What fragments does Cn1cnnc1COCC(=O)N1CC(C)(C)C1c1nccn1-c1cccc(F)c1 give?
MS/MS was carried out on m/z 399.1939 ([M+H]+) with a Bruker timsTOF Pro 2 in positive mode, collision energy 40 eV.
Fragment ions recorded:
(96.056 48) = C4H6N3+
(126.066 16) = C5H8N3O+
(154.062 49) = C6H8N3O2+
(217.114 100) = C13H14FN2+
(229.114 2) = C14H14FN2+
CCS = 187.3
